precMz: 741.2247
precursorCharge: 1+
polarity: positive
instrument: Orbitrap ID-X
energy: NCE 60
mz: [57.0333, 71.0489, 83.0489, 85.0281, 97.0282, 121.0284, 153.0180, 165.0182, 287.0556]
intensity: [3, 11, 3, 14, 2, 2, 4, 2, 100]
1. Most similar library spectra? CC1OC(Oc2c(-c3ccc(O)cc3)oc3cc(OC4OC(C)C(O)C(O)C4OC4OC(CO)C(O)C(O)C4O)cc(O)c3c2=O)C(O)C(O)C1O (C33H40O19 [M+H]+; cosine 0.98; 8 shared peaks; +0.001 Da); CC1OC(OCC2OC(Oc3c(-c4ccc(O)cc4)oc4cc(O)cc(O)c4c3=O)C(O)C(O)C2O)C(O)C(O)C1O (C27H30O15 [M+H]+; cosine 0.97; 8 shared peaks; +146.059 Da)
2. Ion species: [M+H]+
3. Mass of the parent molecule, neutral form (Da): 740.2164
4. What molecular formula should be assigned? C33H40O19
5. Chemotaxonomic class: Flavonoids / Flavonoid glycosides
6. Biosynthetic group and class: Shikimates and Phenylpropanoids; Flavonoids
7. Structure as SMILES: CC1OC(OCC2OC(Oc3c(-c4ccc(O)cc4)oc4cc(O)cc(O)c4c3=O)C(OC3OC(C)C(O)C(O)C3O)C(O)C2O)C(O)C(O)C1O
8. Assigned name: Clitorin
9. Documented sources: Lysimachia nummularia, Lysimachia fortunei, Lysimachia christinae, Ginkgo biloba and others
